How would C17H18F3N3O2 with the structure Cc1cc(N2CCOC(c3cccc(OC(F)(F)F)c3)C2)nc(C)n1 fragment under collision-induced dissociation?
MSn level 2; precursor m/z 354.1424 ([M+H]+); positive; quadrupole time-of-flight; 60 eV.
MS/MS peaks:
83.0612 <262>; 108.0689 <321>; 109.0767 <621>; 115.0548 <328>; 122.0848 <187>; 123.0923 <345>; 136.0878 <1000>; 150.1034 <303>; 175.0369 <125>; 187.0376 <158>; 188.0451 <116>; 201.0530 <154>; 227.0560 <113>; 269.0901 <128>; 297.0853 <179>; 354.1430 <233>
